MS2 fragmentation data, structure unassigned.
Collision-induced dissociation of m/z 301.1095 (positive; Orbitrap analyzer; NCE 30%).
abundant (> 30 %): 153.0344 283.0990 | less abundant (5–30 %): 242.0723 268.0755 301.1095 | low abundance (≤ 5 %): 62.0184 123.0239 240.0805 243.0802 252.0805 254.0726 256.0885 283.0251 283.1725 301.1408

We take [M+H]+, so the intact neutral weighs 301.1095 - 1.0073 = 300.1022 Da.
For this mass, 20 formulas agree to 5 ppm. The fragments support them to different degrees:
C15H13FN4O2 -0.1 ppm, 99%
C9H21ClN4O3S -0.2 ppm, 63%
C8H21N4O4PS +0.4 ppm, 63%
Second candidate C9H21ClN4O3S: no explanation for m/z 123.0239. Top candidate C15H13FN4O2: C7H4FO+.
Taking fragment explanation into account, C15H13FN4O2 ranks highest (-0.1 ppm; RDBE 11).
Consistent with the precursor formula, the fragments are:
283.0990 C15H12FN4O+, loss of water (H2O)
268.0755 C14H9FN4O+, loss of CH5O
153.0344 C8H6FO2+, loss of C7H8N4
Annotated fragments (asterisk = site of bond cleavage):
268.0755 *c1ccc(C(=O)Nc2cccn3c(C)nnc23)cc1F
153.0344 *C(=O)c1ccc(OC)c(F)c1
Best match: 3-FLUORO-4-METHOXY-N-{3-METHYL-[1,2,4]TRIAZOLO[4,3-A]PYRIDIN-8-YL}BENZAMIDE (C15H13FN4O2), SMILES c1(C)nnc2c(NC(=O)c3ccc(OC)c(F)c3)cccn12
